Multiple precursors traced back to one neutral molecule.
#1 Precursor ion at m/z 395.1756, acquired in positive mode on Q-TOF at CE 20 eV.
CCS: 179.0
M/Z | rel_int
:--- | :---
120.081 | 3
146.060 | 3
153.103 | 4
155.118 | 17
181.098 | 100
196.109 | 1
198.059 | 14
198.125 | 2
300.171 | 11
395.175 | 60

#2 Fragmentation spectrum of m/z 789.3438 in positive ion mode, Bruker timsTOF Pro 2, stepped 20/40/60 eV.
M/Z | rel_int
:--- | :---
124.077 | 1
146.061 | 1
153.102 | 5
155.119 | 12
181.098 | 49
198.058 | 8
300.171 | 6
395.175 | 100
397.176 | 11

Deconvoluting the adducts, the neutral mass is 394.1683 from 395.1756 as [M+H]+, 394.1683 from 789.3438 as [2M+H]+.
Question: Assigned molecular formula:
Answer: C18H26N4O4S
Question: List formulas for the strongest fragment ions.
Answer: from the [2M+H]+ precursor, 395.175 C18H27N4O4S+, 300.171 C17H22N3O2+, 198.058 C9H12NO2S+, 155.119 C8H15N2O+, 153.102 C8H13N2O+
Question: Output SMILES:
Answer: c1(CS(=O)(=O)NC)ccc(CNC(=O)N2CCCC3C(=O)N(C)CC32)cc1
